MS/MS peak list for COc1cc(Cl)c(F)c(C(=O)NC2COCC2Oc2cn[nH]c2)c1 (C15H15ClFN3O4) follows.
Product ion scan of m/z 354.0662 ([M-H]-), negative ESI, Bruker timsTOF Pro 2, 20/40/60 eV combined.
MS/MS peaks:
Peak | mass/charge | RelativeIntensity | Annotation
:--- | :--- | :--- | :---
1 | 82.0181 | 21 | 
2 | 139.0513 | 4 | C6H7N2O2-
3 | 151.0513 | 6 | C7H7N2O2-
4 | 159.0017 | 5 | C7H5ClFO-
5 | 194.0569 | 100 | C8H8N3O3-
6 | 319.0367 | 7 | C14H10ClN3O4-
7 | 334.0604 | 6 | C15H13ClN3O4-
8 | 354.0667 | 40 | C15H14ClFN3O4-
CCS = 174.8
